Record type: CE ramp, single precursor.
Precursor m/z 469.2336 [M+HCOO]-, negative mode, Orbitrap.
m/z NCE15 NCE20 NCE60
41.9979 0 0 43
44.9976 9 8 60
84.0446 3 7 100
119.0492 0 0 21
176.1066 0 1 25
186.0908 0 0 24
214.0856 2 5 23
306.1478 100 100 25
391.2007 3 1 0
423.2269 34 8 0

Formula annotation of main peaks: 423.2269 C25H31N2O4-; 214.0856 C13H12NO2-; 186.0908 C12H12NO-; 176.1066 C11H14NO-; 84.0446 C4H6NO-; 44.9976 CHO2-; 41.9979 CNO-
State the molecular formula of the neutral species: C25H32N2O4
Enter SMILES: COC(=O)CCCNC(=O)C(Cc1ccccc1)NC(=O)c1ccc(C(C)(C)C)cc1
